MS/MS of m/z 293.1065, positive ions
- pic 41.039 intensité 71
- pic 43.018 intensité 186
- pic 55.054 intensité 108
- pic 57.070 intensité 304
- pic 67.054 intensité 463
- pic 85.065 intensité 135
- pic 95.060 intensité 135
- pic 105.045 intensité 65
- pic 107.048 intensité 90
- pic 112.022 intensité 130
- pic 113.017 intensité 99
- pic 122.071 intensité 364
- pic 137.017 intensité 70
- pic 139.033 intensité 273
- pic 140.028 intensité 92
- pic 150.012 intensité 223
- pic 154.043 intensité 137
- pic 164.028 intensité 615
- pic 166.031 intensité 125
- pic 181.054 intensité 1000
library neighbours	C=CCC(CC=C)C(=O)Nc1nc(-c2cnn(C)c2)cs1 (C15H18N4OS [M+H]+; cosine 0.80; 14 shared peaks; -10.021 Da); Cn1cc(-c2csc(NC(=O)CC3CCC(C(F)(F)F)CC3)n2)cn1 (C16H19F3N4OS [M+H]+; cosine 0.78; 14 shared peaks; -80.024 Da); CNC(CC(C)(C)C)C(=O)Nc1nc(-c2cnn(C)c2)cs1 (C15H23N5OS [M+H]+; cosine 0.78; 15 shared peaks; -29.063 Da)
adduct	[M+H]+
formula	C13H16N4O2S
precursor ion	C13H17N4O2S+
fragments	181.054 C7H9N4S+, 164.028 C7H6N3S+, 139.033 C6H7N2S+, 67.054 C5H7+, 57.070 C4H9+
smiles	Cn1cc(-c2csc(NC(=O)C3CCOCC3)n2)cn1
instrument	Orbitrap ID-X
collision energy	NCE 60
